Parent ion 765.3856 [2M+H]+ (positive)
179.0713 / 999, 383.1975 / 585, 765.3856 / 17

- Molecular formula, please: C22H26N2O4
- Which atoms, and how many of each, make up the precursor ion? C44H53N4O8+
- What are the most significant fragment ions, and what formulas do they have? 383.1975 C22H27N2O4+; 179.0713 C10H11O3+
- Connectivity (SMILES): c1c(CNCc2cccc(NC(=O)C3CCC3)c2)cc(OC)c2c1OCCO2
- MS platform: Bruker timsTOF Pro 2
- Which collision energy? stepped 20/40/60 eV
- Collision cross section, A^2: 271.4
